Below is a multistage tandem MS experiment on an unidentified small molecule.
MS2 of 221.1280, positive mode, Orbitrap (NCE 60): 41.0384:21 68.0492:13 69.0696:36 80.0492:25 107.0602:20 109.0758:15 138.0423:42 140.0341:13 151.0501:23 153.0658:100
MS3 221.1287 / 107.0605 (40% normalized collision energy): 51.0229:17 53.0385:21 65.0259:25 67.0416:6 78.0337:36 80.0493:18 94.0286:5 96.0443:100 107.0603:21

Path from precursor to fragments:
C12H17N2O2+, minus C6H10O2 gives C6H7N2+
State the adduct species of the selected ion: [M+H]+. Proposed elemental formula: C12H16N2O2. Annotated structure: C1CCC(N(C)c2cc(C(=O)O)ccn2)C1. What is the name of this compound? 2-[cyclopentyl(methyl)amino]pyridine-4-carboxylic acid.
